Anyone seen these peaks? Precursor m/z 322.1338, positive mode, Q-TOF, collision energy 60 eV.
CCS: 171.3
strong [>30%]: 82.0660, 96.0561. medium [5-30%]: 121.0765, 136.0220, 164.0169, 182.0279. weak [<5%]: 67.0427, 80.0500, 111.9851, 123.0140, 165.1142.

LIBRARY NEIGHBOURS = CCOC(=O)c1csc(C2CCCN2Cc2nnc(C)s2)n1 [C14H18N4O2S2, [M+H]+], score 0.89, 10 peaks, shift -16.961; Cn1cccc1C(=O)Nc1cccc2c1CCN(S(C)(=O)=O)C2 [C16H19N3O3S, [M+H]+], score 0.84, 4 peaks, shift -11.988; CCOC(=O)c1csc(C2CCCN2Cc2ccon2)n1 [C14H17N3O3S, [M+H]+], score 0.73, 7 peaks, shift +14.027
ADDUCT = [M+H]+
FORMULA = C14H19N5O2S
GROUPS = ester, tertiary amine, pyrrolidine, thiazole
SMILES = CCOC(=O)c1csc(C2CCCN2Cc2ncnn2C)n1
